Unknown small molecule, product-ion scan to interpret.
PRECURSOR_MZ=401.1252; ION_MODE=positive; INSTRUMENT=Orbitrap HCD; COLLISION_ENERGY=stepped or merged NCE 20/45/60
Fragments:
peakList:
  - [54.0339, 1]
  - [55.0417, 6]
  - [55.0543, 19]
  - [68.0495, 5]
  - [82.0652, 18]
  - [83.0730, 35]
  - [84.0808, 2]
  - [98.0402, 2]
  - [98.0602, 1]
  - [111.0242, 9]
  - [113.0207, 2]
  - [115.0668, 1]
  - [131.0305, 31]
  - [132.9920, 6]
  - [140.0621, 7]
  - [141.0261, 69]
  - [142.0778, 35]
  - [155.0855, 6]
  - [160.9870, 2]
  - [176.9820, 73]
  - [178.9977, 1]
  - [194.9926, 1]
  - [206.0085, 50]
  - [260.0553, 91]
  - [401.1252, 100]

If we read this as [M+H]+, the neutral should be 401.1252 - 1.0073 = 400.1179 Da.
Of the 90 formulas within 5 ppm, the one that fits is C17H19F3N4O2S (-0.4 ppm, RDBE 9).
Formulas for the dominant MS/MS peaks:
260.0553 C11H12F2NO2S+, loss of C6H8FN3
206.0085 C7H6F2NO2S+, loss of C10H14FN3
176.9820 C6H3F2O2S+, loss of C11H17FN4
142.0778 C6H9FN3+, loss of C11H11F2NO2S
83.0730 C5H9N+, loss of C12H11F3N3O2S
Fragment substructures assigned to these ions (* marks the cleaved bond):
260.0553 *C1CCCN(S(=O)(=O)c2cc(F)cc(F)c2)C1
176.9820 *S(=O)(=O)c1cc(F)cc(F)c1
142.0778 *N(C)c1ncnc(C)c1F
83.0730 *C1CCCN(*)C1
Candidate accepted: c1(F)cc(F)cc(S(=O)(=O)N2CCCC(N(C)c3ncnc(C)c3F)C2)c1, C17H19F3N4O2S.
